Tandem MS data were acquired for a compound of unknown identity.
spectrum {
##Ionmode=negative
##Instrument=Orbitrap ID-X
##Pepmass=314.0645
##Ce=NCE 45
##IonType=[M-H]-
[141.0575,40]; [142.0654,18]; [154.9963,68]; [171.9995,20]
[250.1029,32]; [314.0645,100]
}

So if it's [M-H]-, the molecule itself is 314.0645 + 1.0073 = 315.0718 Da.
34 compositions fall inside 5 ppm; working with C17H14FNO2S (-3.7 ppm; RDBE 11).
So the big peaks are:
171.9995 C7H5FO2S-, loss of C10H8N
142.0654 C10H8N-, loss of C7H5FO2S
141.0575 C10H7N-, loss of C7H6FO2S
Fragment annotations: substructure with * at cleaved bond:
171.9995 *S(=O)(=O)c1ccc(F)cc1C
142.0654 *Nc1cccc2ccccc12
141.0575 *Nc1cccc2ccccc12
All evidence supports C17H14FNO2S with the connectivity Cc1cc(F)ccc1S(=O)(=O)Nc1cccc2ccccc12.
Isomers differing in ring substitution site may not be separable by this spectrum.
